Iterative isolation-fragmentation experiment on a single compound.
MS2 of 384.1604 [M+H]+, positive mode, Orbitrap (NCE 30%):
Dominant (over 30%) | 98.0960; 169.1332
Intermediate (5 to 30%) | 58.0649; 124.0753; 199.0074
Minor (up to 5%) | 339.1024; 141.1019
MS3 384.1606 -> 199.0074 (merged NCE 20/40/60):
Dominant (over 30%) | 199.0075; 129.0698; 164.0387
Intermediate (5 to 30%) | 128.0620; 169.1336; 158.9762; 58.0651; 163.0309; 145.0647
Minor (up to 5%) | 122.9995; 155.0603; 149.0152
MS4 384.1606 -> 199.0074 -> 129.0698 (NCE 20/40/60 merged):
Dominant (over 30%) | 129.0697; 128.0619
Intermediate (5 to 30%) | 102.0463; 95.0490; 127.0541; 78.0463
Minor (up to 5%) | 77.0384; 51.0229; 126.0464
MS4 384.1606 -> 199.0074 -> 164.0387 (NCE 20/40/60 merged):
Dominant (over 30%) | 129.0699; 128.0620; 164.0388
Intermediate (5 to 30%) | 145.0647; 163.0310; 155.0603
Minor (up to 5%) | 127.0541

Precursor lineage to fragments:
C19H28Cl2N3O+ -(C9H19N3O)-> C10H9Cl2+ -(Cl2)-> C10H9+
C19H28Cl2N3O+ -(C9H19N3O)-> C10H9Cl2+ -(Cl)-> C10H9Cl+
{"formula": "C19H27Cl2N3O", "smiles": "CN(C)CC1CCN(C(=O)NCC2CC2c2ccc(Cl)cc2Cl)CC1"}
